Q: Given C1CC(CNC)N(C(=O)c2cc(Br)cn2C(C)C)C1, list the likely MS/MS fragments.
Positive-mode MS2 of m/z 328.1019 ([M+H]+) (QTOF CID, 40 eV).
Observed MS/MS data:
high [30-100%]: 171.9397 213.9864 255.0134 297.0606
mid [5-30%]: 84.0819 113.1079 136.0764 141.1028 143.9452 203.1184
low [0-5%]: 82.0662 122.0972 175.0876
